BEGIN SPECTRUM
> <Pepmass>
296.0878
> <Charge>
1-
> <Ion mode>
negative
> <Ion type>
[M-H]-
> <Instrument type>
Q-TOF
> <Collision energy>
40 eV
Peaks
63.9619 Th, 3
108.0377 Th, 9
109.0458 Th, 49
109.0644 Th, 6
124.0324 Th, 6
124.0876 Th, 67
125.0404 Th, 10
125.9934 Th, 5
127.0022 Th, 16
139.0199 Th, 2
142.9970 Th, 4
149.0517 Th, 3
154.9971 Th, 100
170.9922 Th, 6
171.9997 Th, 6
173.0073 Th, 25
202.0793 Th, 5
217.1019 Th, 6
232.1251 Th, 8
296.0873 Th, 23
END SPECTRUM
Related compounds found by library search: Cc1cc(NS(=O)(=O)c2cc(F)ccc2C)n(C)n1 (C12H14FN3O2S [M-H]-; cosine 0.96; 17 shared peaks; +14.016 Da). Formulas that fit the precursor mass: C13H16FN3O2S (+1.2 ppm), C12H15N3O6 (-3.4 ppm), C13H19N3OS2 (-6.3 ppm), C10H20NO7P (-9.0 ppm); 34 CHNOPSFCl formulas within 10 ppm. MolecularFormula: C13H16FN3O2S. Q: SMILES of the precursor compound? Cc1ccc(F)cc1S(=O)(=O)Nc1c(C)c(C)nn1C.
